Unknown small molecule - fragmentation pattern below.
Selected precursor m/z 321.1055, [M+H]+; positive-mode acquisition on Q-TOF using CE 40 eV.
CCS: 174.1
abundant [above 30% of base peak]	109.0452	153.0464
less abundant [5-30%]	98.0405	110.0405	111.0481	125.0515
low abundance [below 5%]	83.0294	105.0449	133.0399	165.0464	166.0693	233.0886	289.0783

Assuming [M+H]+, what neutral mass results? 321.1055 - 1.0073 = 320.0982 Da.
Formula: C16H14F2N2O3, +3.0 ppm, RDBE 10 (one of 71 candidates at 10 ppm).
The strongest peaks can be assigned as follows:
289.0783 C15H11F2N2O2+, loss of methanol (CH4O)
133.0399 C7H5N2O+, loss of C9H10F2O2
111.0481 C6H6FN+, loss of C10H9FNO3
110.0405 C6H5FN+, loss of C10H10FNO3
109.0452 C7H6F+, loss of C9H9FN2O3; fluorobenzyl
Portions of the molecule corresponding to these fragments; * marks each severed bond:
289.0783 *C(=O)Nc1cc(NC(=O)Cc2ccc(F)cc2)ccc1F
109.0452 *Cc1ccc(F)cc1
Final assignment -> methyl N-{2-fluoro-5-[2-(4-fluorophenyl)acetamido]phenyl}carbamate, C16H14F2N2O3, COC(=O)Nc1cc(NC(=O)Cc2ccc(F)cc2)ccc1F
